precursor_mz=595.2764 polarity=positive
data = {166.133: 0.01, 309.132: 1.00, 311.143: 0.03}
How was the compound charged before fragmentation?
[2M+Na]+
Formula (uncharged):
C15H18N4O2
How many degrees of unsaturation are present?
9
Write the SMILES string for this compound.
CC(NC(=O)c1cnn(-c2ccccc2)n1)C1CCCO1
Which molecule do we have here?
N-[1-(oxolan-2-yl)ethyl]-2-phenyl-2H-1,2,3-triazole-4-carboxamide
Instrument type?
Bruker timsTOF Pro 2
CE:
60 eV
CCS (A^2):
251.3
